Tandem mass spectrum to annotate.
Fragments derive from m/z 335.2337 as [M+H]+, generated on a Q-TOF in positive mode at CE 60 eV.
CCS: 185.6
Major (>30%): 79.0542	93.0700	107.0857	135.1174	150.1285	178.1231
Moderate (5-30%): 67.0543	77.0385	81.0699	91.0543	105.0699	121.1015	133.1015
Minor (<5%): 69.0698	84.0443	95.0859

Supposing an [M+H]+ ion, M works out to 335.2337 - 1.0073 = 334.2264 Da.
Only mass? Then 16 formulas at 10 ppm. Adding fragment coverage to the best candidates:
C12H30N8OS +0.3 ppm, 77%
C19H30N2O3 +2.3 ppm, 100%
C17H27FN6 -5.1 ppm, 92%
C24H30O -9.7 ppm, 86%
Looks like C19H30N2O3 is the answer: fragments fit, +2.3 ppm, RDBE 6.
Annotated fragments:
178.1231 C11H16NO+, loss of C8H15NO2
150.1285 C10H16N+, loss of C9H15NO3
135.1174 C10H15+, loss of C9H16N2O3
107.0857 C8H11+, loss of C11H20N2O3
93.0700 C7H9+, loss of C12H22N2O3
91.0543 C7H7+, loss of C12H24N2O3
79.0542 C6H7+, loss of C13H24N2O3
Explained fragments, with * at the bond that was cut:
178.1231 *C(=O)N1CC2CC3CC(C2)CC1C3
150.1285 *N1CC2CC3CC(C2)CC1C3
135.1174 *CC1CC2CC(*)CC(C1)C2
79.0542 *CC1(*)CCCC1
The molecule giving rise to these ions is COC(=O)C1(CNC(=O)N2CC3CC4CC(C3)CC2C4)CCCC1 (C19H30N2O3).
